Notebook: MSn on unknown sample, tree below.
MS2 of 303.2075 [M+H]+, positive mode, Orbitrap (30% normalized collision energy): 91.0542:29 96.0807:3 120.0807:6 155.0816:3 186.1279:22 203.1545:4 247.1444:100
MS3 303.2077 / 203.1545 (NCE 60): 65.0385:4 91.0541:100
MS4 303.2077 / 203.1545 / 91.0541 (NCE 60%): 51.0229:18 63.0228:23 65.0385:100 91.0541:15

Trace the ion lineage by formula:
C18H27N2O2+, minus C5H8O2 gives C13H19N2+, minus C6H12N2 gives C7H7+
{"formula": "C18H26N2O2", "smiles": "CC(C)(C)OC(=O)NC1CN(Cc2ccccc2)CC12CC2"}
